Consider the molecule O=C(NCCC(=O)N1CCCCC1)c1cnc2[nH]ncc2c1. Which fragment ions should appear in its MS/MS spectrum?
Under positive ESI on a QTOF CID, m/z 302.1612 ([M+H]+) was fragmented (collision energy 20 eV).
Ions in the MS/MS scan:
mz,intensity
86.0974,75
140.1075,40
146.0353,40
175.0622,11
217.0727,100
302.1629,50
CCS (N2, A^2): 176.4
